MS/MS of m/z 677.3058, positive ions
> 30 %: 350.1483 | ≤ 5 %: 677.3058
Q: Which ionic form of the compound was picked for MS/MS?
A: [2M+Na]+
Q: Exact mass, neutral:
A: 327.1583
Q: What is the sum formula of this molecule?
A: C18H21N3O3
Q: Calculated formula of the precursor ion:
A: C36H42N6NaO6+
Q: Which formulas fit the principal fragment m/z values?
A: 350.1483 C18H21N3NaO3+
Q: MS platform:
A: Bruker timsTOF Pro 2
Q: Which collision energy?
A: 20/40/60 eV combined
Q: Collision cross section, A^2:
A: 277.7
